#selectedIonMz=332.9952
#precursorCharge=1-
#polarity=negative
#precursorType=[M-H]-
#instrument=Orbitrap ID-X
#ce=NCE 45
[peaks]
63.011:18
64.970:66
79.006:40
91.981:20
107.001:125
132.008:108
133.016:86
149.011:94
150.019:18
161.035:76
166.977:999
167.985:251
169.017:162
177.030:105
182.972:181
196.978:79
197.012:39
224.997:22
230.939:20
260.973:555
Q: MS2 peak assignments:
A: 260.973 C8H6ClN2O4S-, 167.985 C7H3ClNO2-, 132.008 C7H2NO2-
Q: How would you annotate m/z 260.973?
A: C8H6ClN2O4S-
Q: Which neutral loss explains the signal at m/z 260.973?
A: C3H4O2
Q: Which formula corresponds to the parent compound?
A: C11H11ClN2O6S
Q: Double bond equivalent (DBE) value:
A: 7
Q: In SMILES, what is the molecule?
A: OC(=O)CCN(C)S(=O)(=O)c1cc2oc(=O)[nH]c2cc1Cl
